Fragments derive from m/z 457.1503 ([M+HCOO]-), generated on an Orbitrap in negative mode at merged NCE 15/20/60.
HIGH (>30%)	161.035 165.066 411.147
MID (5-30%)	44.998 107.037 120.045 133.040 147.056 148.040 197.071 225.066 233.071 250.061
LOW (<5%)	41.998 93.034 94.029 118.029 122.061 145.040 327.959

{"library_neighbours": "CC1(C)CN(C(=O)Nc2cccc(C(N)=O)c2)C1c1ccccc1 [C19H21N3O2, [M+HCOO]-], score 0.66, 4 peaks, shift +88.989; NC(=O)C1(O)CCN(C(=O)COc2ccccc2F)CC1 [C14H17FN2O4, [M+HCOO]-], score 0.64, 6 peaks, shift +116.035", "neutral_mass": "412.1535", "formula": "C24H20N4O3", "groups": "amide; lactam; benzene ring; pyridine; indole", "name": "N-[2-(1H-indol-3-yl)ethyl]-2-(5-oxopyrido[2,3-b][1,5]benzoxazepin-6(5H)-yl)acetamide", "smiles": "O=C(CN1C(=O)c2cccnc2Oc2ccccc21)NCCc1c[nH]c2ccccc12"}
